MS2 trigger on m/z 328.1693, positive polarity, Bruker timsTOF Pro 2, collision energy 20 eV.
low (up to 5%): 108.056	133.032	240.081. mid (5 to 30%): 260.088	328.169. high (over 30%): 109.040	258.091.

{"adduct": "[M+H]+", "formula": "C15H25N3O3S", "smiles": "CCC(CC)n1nc(C)cc1C(=O)NC1CCS(=O)(=O)CC1"}
